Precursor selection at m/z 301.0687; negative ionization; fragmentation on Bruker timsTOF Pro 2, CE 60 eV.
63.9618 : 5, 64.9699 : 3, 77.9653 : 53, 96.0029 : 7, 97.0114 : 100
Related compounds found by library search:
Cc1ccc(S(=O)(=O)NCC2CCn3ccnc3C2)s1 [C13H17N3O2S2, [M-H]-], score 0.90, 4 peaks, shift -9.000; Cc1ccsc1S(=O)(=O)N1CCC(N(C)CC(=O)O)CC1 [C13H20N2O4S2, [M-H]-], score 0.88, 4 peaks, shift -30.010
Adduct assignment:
[M-H]-
Molecule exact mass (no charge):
302.0759
Give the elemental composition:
C12H18N2O3S2
Product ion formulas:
97.0114 C5H5S-; 96.0029 C5H4S-; 77.9653 NO2S-; 63.9618 O2S-
Determine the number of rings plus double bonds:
5
Resolved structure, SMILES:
Cc1ccc(S(=O)(=O)NCCCN2CCCC2=O)s1
